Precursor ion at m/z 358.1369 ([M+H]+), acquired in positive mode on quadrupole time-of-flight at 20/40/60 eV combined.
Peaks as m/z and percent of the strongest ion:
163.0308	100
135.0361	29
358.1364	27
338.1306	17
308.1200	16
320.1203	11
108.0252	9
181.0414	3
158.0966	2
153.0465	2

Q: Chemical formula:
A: C19H17F2N3O2
Q: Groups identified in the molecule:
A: amide; alcohol; benzene ring; pyrrolidine; imidazole; aryl fluoride
Q: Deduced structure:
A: O=C(c1cc(F)cc2[nH]cnc12)N1CC(c2ccccc2)C(F)(CO)C1
